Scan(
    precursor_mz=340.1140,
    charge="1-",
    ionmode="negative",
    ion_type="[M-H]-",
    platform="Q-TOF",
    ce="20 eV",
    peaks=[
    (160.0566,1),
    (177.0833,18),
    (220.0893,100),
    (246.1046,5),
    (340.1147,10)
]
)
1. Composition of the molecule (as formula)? C15H20FN3O3S
2. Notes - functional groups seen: sulfone; urea; benzene ring; indole; aryl fluoride
3. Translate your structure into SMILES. CC(CS(C)(=O)=O)NC(=O)NCCc1c[nH]c2ccc(F)cc12
